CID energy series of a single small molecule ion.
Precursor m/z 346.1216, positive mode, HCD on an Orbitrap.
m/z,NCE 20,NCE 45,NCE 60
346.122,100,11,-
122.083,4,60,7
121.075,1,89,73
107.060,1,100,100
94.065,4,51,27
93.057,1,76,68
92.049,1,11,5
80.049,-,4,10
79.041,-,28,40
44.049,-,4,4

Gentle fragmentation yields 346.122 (C17H20N3O3S+) as the main ion, while stronger fragmentation makes 107.060 (C6H7N2+) the main ion.
1. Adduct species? [M+H]+
2. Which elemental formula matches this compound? C17H19N3O3S
3. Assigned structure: CN(Cc1cccnc1)S(=O)(=O)c1ccc2c(c1)CCCC(=O)N2
4. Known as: N-methyl-2-oxo-N-[(pyridin-3-yl)methyl]-2,3,4,5-tetrahydro-1H-1-benzazepine-7-sulfonamide
